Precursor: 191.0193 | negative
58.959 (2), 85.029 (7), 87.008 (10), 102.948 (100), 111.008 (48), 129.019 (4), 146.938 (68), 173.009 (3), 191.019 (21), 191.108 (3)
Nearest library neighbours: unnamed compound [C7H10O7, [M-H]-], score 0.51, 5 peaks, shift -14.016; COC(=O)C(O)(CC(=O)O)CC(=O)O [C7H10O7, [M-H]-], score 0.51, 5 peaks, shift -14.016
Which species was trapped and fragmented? [M-H]-
neutral_monoisotopic_mass: 192.0270
Neutral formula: C6H8O7
MS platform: Orbitrap ID-X
Energy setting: 15% (normalized)
